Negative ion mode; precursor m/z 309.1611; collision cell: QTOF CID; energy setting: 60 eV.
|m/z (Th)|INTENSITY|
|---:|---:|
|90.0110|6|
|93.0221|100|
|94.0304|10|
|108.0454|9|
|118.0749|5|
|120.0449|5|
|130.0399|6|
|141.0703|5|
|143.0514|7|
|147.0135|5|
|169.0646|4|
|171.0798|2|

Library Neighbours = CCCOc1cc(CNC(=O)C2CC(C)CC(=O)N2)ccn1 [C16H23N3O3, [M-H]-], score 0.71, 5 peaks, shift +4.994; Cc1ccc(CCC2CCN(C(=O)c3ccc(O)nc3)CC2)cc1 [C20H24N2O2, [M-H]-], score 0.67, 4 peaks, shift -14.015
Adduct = [M-H]-
Candidate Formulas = C19H22N2O2 (+0.8 ppm), C11H27ClN6S (-7.3 ppm), C12H27N2O5P (+8.4 ppm); 26 CHNOPSFCl formulas within 10 ppm
Formula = C19H22N2O2
Precursor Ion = C19H21N2O2-
Fragments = 143.0514 C10H7O-, 141.0703 C11H9-, 130.0399 C9H6O-, 120.0449 C7H6NO-, 108.0454 C6H6NO-, 94.0304 C5H4NO-, 93.0221 C5H3NO-, 90.0110 C6H2O-
Groups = amide; methoxy; benzene ring; pyridine
Name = 1-benzyl-N-[(2-methoxypyridin-4-yl)methyl]cyclobutane-1-carboxamide
Smiles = c1(OC)cc(CNC(=O)C2(Cc3ccccc3)CCC2)ccn1
